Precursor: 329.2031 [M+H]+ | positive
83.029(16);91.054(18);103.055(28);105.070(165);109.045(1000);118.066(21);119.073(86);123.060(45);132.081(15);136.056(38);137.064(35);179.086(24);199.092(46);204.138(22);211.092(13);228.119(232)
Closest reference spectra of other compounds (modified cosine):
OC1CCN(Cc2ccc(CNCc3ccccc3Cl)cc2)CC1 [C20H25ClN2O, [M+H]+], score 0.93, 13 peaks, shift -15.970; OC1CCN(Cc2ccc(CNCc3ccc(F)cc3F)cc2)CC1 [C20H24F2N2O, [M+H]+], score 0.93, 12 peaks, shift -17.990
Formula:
C20H25FN2O
List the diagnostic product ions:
109.045 = fluorobenzyl
SMILES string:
c1ccc(CNCc2ccc(CN3CCC(O)CC3)cc2)c(F)c1
Instrument:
Bruker timsTOF Pro 2
CE:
40 eV
CCS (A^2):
185.6
